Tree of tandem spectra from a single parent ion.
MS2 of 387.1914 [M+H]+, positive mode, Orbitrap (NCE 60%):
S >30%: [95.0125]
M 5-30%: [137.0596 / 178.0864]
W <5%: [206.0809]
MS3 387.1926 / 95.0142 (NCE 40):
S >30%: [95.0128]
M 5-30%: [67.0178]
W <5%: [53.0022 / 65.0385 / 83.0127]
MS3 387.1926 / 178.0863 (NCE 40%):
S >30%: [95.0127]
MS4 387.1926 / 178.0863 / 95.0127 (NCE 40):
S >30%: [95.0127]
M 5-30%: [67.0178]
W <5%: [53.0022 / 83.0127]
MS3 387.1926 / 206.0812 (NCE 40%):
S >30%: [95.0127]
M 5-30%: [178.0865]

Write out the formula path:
C21H27N2O5+, minus C11H15NO3 gives C10H12NO2+, minus C5H9N gives C5H3O2+
C21H27N2O5+, minus C10H15NO2 gives C11H12NO3+
1. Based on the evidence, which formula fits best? C21H26N2O5
2. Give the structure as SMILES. CCOc1ccc(CNC(=O)C2CCCCN2C(=O)c2ccco2)cc1OC
